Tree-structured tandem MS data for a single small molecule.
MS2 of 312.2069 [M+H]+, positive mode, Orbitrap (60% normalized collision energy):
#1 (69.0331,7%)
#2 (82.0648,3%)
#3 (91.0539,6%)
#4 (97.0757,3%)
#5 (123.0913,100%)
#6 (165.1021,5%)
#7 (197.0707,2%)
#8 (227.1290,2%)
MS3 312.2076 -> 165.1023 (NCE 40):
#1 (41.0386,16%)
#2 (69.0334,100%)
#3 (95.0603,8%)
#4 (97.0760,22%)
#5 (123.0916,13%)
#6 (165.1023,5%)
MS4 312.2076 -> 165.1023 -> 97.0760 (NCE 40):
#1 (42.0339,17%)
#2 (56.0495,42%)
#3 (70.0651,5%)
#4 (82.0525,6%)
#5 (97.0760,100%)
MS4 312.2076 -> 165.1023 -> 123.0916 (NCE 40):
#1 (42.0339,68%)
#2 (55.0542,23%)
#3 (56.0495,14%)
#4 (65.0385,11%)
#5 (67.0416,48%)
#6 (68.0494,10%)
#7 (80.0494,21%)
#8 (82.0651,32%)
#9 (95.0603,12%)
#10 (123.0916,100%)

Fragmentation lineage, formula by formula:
C19H26N3O+ -(C10H13N)-> C9H13N2O+ -(C4H4O)-> C5H9N2+
C19H26N3O+ -(C10H13N)-> C9H13N2O+ -(C2H2O)-> C7H11N2+
Question: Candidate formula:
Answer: C19H25N3O
Question: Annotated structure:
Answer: Cc1n[nH]c(C)c1C(C)CC(=O)N1CC(C)C1c1ccccc1
